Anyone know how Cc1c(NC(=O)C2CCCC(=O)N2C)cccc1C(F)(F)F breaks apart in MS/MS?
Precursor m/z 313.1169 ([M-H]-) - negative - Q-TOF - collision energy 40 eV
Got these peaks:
174.0536 999
154.0475 688
313.1178 177
295.1075 115
200.0328 89
134.0416 55
197.0450 40
264.0654 35
238.0856 34
180.0269 24
Collision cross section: 169.5
